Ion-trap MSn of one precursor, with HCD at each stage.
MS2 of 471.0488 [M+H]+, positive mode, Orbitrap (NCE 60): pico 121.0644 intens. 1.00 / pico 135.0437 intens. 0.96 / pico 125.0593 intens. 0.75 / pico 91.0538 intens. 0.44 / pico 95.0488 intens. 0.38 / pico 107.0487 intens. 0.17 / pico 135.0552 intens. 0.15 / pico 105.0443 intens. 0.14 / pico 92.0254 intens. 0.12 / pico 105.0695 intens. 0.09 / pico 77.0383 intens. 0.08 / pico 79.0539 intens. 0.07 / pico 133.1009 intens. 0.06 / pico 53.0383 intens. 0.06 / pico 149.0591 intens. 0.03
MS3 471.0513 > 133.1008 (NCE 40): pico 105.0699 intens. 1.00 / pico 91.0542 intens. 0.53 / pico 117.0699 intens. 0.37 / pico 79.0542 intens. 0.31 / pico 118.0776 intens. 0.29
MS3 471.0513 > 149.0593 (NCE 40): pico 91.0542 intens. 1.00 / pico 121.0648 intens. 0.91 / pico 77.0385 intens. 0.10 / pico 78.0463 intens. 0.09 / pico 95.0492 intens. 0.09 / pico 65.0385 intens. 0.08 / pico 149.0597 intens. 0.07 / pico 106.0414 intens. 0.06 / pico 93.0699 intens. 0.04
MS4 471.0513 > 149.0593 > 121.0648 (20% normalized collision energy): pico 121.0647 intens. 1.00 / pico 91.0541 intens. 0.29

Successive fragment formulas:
C22H19N2O4S3+ -(C13H10N2O2S3)-> C9H9O2+ -(CO)-> C8H9O+
1. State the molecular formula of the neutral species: C22H18N2O4S3
2. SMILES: COc1cccc(C(=O)CSc2nsc(SCC(=O)c3cccc(OC)c3)c2C#N)c1
